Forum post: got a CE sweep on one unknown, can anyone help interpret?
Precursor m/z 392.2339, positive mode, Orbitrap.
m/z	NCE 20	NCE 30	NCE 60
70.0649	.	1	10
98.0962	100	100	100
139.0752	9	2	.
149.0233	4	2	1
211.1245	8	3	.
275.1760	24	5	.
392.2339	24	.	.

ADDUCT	[M+H]+
FORMULA	C24H29N3O2
SMILES	c1cccc2c(C(CNC(=O)C3CCCCN3C)c3ccc(OC)cc3)c[nH]c12
